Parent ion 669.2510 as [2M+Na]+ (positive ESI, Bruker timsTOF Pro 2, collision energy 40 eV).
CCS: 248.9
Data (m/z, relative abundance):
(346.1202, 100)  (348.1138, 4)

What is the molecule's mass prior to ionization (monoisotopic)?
323.1304
What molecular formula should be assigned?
C15H21N3O3S
